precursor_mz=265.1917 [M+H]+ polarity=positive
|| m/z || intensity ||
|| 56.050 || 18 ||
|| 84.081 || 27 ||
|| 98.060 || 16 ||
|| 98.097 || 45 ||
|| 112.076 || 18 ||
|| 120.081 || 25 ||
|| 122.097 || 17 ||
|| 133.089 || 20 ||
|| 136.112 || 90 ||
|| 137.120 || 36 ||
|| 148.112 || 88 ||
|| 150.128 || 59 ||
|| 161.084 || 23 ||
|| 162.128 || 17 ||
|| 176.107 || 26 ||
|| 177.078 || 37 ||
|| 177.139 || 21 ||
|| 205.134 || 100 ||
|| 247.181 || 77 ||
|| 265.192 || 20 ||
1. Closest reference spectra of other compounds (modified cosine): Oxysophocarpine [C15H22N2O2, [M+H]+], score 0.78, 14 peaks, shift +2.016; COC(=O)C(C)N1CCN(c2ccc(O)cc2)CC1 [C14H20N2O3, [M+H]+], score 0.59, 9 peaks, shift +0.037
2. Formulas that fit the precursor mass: C8H24N8S (-0.2 ppm), C15H24N2O2 (+2.4 ppm), C13H29O3P (-3.8 ppm); 5 CHNOPSFCl formulas within 5 ppm
3. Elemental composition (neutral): C15H24N2O2
4. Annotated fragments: 205.134 C12H17N2O+; 148.112 C10H14N+; 136.112 C9H14N+
5. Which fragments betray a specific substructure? 84.081 = tetrahydropyridinium (piperidine type)
6. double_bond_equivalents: 5
7. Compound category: Matrine alkaloids
8. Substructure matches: lactam, piperidine
9. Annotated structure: O=C1CCCC2C3CCC[N+]4([O-])CCCC(CN12)C34
10. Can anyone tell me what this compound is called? Oxymatrine
11. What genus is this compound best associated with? Sophora
12. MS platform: Orbitrap ID-X
13. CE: NCE 60%
